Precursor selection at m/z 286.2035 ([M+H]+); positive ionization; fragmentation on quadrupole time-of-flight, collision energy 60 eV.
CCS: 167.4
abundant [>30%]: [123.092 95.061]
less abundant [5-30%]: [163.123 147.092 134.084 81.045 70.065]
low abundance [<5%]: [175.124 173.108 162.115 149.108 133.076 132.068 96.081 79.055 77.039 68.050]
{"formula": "C16H23N5", "smiles": "Cc1n[nH]cc1CN1CCCC1c1nc2c([nH]1)CCCC2"}
